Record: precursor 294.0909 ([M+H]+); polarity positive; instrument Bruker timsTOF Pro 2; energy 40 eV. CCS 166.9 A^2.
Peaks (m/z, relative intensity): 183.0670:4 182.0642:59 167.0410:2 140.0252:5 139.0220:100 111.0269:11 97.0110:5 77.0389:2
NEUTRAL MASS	293.0834
PRECURSOR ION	C13H16N3O3S+
FRAGMENTS	182.0642 C9H12NOS+, 139.0220 C7H7OS+, 111.0269 C6H7S+, 97.0110 C5H5S+
FORMULA	C13H15N3O3S
RDBE	8
GROUPS	carboxylic acid; amide; thiophene; imidazole
SMILES	CCc1ccsc1C(=O)NCCn1cnc(C(=O)O)c1
NAME	1-{2-[(3-ethylthiophen-2-yl)formamido]ethyl}-1H-imidazole-4-carboxylic acid
